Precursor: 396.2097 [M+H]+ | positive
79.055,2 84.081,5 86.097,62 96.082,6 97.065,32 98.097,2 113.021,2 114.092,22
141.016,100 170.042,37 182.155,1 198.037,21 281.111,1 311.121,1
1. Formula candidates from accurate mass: C20H27F2N3O3 (+0.9 ppm), C13H24F3N9O2 (+4.9 ppm), C13H30N7O5P (-5.5 ppm); 63 CHNOPSFCl formulas within 10 ppm
2. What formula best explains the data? C20H27F2N3O3
3. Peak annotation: 170.042 C8H6F2NO+, 141.016 C7H3F2O+, 114.092 C6H12NO+, 97.065 C6H9O+, 86.097 C5H12N+
4. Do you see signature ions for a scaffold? 84.081 = tetrahydropyridinium (piperidine type)
5. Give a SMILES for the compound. O=C(CNC(=O)c1ccc(F)c(F)c1)NCC1(N2CCCCC2)CCOCC1
6. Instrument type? Bruker timsTOF Pro 2
7. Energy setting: 40 eV
8. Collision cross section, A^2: 190.3
